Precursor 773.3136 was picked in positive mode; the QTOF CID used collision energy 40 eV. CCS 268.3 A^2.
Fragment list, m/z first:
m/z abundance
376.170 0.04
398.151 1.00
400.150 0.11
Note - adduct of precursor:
[2M+Na]+
Write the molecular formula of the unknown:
C19H25N3O3S
